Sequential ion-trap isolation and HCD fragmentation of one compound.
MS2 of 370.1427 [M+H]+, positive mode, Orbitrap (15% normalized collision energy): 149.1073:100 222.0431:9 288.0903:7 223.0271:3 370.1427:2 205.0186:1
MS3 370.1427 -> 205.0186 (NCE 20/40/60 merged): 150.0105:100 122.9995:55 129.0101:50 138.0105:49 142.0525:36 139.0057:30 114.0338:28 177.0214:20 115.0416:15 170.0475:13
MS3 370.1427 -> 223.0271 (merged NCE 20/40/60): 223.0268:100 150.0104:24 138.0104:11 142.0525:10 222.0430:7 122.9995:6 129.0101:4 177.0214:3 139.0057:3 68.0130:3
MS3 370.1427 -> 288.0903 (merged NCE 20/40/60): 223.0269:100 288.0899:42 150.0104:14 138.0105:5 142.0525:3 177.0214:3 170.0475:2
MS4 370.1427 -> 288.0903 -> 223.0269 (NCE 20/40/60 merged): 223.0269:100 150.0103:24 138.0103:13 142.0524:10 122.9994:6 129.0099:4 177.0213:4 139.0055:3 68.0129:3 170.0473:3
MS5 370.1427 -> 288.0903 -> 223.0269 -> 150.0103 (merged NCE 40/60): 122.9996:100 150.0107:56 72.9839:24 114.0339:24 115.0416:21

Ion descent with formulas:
C19H21ClN5O+ -(C4H6N2)-> C15H15ClN3O+
{"formula": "C19H20ClN5O", "smiles": "Cn1cc(C2CCCCN2C(=O)c2cn(-c3cccc(Cl)c3)cn2)cn1"}
